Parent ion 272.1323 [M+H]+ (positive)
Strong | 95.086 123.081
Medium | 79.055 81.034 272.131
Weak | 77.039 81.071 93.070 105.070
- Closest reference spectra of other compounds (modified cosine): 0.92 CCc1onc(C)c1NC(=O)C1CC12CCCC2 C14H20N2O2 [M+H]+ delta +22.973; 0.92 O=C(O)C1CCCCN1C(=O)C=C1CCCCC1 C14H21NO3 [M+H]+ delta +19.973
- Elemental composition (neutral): C13H21NO3S
- Note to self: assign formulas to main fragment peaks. 123.081 C8H11O+; 95.086 C7H11+; 81.034 C5H5O+; 79.055 C6H7+; 77.039 C6H5+
- List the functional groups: amide, sulfone
- Structural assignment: O=C(NC1CCCS(=O)(=O)C1)C1C2CCCCC21
- MS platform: Bruker timsTOF Pro 2
- CE: 20/40/60 eV combined
